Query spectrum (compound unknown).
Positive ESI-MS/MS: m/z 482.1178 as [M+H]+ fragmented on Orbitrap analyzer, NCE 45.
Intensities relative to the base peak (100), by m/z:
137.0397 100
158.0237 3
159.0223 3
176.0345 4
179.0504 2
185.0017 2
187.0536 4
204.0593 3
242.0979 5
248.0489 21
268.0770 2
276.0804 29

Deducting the [M+H]+ adduct from the precursor gives 482.1178 - 1.0073 = 481.1105 Da.
Accurate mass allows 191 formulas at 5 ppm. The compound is C24H20FN3O5S (-0.5 ppm, 16 rings plus double bonds).
Diagnostic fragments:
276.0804 C13H14N3O2S+, loss of C11H7FO3
248.0489 C11H10N3O2S+, loss of C13H11FO3
242.0979 C15H13FNO+, loss of C9H8N2O4S
187.0536 C7H11N2O2S+, loss of C17H10FNO3
137.0397 C8H6FO+, loss of C16H15N3O4S
Substructures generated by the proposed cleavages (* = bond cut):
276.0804 *C(c1cccnc1)N(*)c1nc(C)c(C(=O)OCC)s1
242.0979 *C(=C(O)c1ccc(C)c(F)c1)C(*)c1cccnc1
187.0536 *N(*)c1nc(C)c(C(=O)OCC)s1
Solution: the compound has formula C24H20FN3O5S and SMILES CCOC(=O)c1sc(N2C(=O)C(=O)C(=C(O)c3ccc(C)c(F)c3)C2c2cccnc2)nc1C.
